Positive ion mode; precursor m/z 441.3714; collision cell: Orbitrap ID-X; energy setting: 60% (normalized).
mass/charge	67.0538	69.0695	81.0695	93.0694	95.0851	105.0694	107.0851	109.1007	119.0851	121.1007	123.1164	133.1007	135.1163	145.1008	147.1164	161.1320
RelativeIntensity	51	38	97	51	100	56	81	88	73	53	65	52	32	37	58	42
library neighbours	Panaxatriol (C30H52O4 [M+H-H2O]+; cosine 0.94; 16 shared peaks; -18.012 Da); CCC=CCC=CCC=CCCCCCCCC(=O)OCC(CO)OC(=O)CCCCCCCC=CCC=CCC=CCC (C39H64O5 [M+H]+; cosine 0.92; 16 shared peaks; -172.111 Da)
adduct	[M+H-2H2O]+
candidate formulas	C25H53ClN4O2 (-0.9 ppm), C30H52O4 (-2.7 ppm), C26H48N6O2 (+2.9 ppm), C21H46F2N10 (-4.7 ppm); 13 CHNOPSFCl formulas within 5 ppm
formula	C30H52O4
precursor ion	C30H49O2+
fragments	147.1164 C11H15+; 123.1164 C9H15+; 119.0851 C9H11+; 109.1007 C8H13+; 107.0851 C8H11+; 105.0694 C8H9+; 95.0851 C7H11+; 81.0695 C6H9+
class	Prenol lipids / Triterpenoids
smiles	CC(C)=CCCC(C)(O)C1CCC2(C)C1C(O)CC1C3(C)CCC(O)C(C)(C)C3C(O)CC12C
name	Protopanaxatriol
